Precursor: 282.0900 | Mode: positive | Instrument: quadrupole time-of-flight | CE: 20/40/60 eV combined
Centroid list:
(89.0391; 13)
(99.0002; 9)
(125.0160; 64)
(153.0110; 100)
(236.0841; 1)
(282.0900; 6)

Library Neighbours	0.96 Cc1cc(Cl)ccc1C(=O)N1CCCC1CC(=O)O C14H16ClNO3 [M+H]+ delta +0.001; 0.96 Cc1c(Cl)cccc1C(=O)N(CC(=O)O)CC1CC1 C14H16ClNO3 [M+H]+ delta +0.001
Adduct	[M+H]+
Formula	C14H16ClNO3
Fragments	153.0110 C8H6ClO+; 125.0160 C7H6Cl+; 89.0391 C7H5+
Groups	carboxylic acid; amide; benzene ring; aryl chloride
Smiles	Cc1c(Cl)cccc1C(=O)NC(CC1CC1)C(=O)O
